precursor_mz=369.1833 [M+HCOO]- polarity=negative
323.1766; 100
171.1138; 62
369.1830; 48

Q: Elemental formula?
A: C17H25FN2O3
Q: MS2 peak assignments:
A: 323.1766 C17H24FN2O3-, 171.1138 C8H15N2O2-
Q: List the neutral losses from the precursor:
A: CH2O2 (formic acid from the adduct) to 323.1766
Q: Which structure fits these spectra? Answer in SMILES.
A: COc1cc(CCNC(=O)NC2CCCCC2CO)ccc1F
Q: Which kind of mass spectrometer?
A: Bruker timsTOF Pro 2
Q: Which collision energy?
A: 20 eV
Q: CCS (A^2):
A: 186.0
